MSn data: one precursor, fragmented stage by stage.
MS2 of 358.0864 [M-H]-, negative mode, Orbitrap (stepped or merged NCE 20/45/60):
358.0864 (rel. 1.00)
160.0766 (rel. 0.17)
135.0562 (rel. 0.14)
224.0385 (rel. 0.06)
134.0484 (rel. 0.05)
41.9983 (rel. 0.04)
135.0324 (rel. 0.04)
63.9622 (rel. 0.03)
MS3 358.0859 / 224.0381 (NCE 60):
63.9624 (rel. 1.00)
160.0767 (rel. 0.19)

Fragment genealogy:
C17H16N3O4S-, minus C7H6N2O gives C10H10NO3S-
{"formula": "C17H17N3O4S", "smiles": "O=C1CCCN1c1ccc(S(=O)(=O)Nc2cnc3c(c2)CCO3)cc1"}
